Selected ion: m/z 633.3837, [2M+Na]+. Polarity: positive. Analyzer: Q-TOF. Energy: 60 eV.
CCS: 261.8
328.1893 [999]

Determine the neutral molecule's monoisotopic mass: 305.1991
So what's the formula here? C18H27NO3
For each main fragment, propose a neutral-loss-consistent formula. 328.1893 C18H27NNaO3+
